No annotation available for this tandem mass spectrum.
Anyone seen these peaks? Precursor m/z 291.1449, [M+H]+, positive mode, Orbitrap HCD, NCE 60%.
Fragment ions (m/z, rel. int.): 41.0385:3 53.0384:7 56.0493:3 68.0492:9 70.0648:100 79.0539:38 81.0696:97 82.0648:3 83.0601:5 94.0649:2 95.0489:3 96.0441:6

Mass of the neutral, [M+H]+ basis: 291.1449 - 1.0073 = 290.1376 Da
Formula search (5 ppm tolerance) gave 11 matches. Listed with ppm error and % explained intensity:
C14H18N4O3 -0.9 ppm, 100%
C9H19ClN8O +2.0 ppm, 100%
C8H19N8O2P +2.6 ppm, 100%
C11H19FN4O4 -4.9 ppm, 100%
Equal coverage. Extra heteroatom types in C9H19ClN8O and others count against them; C14H18N4O3 stands (-0.9 ppm, RDBE 8).
Breaking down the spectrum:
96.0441 C5H6NO+, loss of C9H13N3O2
82.0648 C5H8N+, loss of C9H11N3O3
81.0696 C6H9+, loss of C8H10N4O3
79.0539 C6H7+, loss of C8H12N4O3
70.0648 C4H8N+, loss of C10H11N3O3; pyrrolinium (proline/pyrrolidine immonium)
68.0492 C4H6N+, loss of C10H13N3O3
53.0384 C4H5+, loss of C10H14N4O3
41.0385 C3H5+, loss of C11H14N4O3
Substructures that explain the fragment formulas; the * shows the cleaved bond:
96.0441 *C(=O)N1CCC(*)C1
81.0696 *C1CC=CCC1
79.0539 *C1CC=CCC1
70.0648 *C1CCN(*)C1
Record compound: 1-[1-(cyclohex-3-ene-1-carbonyl)pyrrolidin-3-yl]-1H-1,2,3-triazole-4-carboxylic acid [C14H18N4O3] O=C(O)c1cn(C2CCN(C(=O)C3CC=CCC3)C2)nn1
FYI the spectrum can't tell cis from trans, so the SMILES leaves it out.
